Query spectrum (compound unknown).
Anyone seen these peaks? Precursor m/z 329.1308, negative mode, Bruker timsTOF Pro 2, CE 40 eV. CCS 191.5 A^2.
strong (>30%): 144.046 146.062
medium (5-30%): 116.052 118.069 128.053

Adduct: [M-H]-
Formula: C21H18N2O2
Groups: amide; lactam; benzene ring
Smiles: O=C1CC(C(=O)NCc2ccc3ccccc3c2)c2ccccc2N1
